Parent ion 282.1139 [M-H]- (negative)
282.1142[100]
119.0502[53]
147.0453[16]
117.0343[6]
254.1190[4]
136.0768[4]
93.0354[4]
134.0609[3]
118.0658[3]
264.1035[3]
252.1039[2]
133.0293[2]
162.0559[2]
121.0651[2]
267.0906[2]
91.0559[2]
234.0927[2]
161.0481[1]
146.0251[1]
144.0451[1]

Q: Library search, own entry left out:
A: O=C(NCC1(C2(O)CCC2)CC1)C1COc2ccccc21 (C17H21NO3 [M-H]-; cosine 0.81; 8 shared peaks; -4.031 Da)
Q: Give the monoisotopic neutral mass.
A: 283.1208
Q: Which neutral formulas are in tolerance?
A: C17H17NO3 (+1.2 ppm), C12H17F4NO2 (+5.8 ppm), C15H16F3NO (+9.8 ppm); 26 CHNOPSFCl formulas within 10 ppm
Q: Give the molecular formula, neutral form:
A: C17H17NO3
Q: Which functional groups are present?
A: amide, alcohol, benzene ring
Q: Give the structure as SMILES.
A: O=C(NCc1ccccc1CO)C1COc2ccccc21
Q: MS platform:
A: Bruker timsTOF Pro 2
Q: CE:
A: 20/40/60 eV combined
Q: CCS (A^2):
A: 165.6
